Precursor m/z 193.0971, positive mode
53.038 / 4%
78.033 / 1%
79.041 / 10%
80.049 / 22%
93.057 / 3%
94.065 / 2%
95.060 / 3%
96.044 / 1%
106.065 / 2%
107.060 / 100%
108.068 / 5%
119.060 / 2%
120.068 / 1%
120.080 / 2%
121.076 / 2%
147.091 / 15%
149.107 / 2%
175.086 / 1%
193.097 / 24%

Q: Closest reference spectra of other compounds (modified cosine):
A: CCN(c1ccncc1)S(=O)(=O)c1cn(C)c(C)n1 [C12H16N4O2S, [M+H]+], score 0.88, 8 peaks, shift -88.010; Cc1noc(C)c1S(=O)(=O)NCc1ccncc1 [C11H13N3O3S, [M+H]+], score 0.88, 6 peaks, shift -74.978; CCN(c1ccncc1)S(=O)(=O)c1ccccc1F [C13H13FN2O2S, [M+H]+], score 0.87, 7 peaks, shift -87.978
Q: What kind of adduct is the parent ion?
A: [M+H]+
Q: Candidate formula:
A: C10H12N2O2
Q: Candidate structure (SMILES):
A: O=C(O)C1CCN(c2ccncc2)C1
Q: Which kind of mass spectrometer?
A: Orbitrap ID-X
Q: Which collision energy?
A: 60% (normalized)
